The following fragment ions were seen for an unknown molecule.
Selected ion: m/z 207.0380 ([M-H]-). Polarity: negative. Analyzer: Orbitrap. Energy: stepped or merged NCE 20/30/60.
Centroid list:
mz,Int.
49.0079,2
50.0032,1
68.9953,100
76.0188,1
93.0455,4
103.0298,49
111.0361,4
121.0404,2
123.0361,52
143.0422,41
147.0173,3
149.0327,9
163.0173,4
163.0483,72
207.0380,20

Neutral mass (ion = [M-H]-): 207.0380 + 1.0073 = 208.0453 Da.
At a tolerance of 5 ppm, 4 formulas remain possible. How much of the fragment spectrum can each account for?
C5H12N4OS2 +0.1 ppm, 2%
C12H10ClF -1.1 ppm, 1%
C10H6F2N2O +2.2 ppm, 45%
C7H7F3N2O2 -3.3 ppm, 85%
m/z 68.9953 cannot arise from C10H6F2N2O, but from C7H7F3N2O2 it is readily CF3-.
Consensus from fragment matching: C7H7F3N2O2 (-3.3 ppm error, RDBE 4).
Diagnostic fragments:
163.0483 C6H6F3N2-, loss of carbon dioxide (CO2)
149.0327 C5H4F3N2-, loss of C2H2O2
143.0422 C6H5F2N2-, loss of CHFO2
123.0361 C6H4FN2-, loss of CH2F2O2
111.0361 C5H4FN2-, loss of C2H2F2O2
103.0298 C6H3N2-, loss of CH3F3O2
68.9953 CF3-, loss of C6H6N2O2
Fragments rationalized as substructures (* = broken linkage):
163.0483 *Cn1cc(C)c(C(F)(F)F)n1
149.0327 *n1cc(C)c(C(F)(F)F)n1
68.9953 *C(F)(F)F
The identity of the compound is C(C(=O)O)n1cc(C)c(C(F)(F)F)n1, formula C7H7F3N2O2.
